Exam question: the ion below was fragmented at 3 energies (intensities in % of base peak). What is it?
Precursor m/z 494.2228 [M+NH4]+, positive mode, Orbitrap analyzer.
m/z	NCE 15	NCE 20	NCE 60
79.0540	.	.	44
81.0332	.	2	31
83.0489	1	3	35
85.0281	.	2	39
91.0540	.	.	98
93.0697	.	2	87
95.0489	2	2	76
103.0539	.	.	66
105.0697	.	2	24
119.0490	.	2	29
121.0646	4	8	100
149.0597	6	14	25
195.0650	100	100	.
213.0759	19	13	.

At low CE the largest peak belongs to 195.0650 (C10H11O4+); by high CE, 121.0646 (C8H9O+) is largest.
1. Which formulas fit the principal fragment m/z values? 213.0759 C10H13O5+, 195.0650 C10H11O4+, 149.0597 C9H9O2+, 121.0646 C8H9O+, 119.0490 C8H7O+, 105.0697 C8H9+, 103.0539 C8H7+, 95.0489 C6H7O+
2. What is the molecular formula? C21H32O12
3. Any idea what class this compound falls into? Organic oxygen compounds > Organooxygen compounds > Carbohydrates and carbohydrate conjugates
4. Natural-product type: Terpenoids > Monoterpenoids
5. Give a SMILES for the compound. CC(C)CC(=O)OC1OC=C(COC2OC(CO)C(O)C(O)C2O)C2C3OC3C(O)(CO)C12
6. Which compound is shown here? Kanokoside A
